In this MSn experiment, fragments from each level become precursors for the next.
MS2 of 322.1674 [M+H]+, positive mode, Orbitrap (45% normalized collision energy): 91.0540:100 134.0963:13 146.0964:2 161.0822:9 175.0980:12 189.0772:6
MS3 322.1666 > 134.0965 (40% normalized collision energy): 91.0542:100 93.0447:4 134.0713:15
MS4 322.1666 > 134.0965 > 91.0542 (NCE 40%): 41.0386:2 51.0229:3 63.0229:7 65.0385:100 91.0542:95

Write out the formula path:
C18H20N5O+ -(C9H8N4O)-> C9H12N+ -(C2H5N)-> C7H7+
{"formula": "C18H19N5O", "smiles": "Cn1c(N2CCN(Cc3ccccc3)C(=O)C2)nc2cccnc21"}
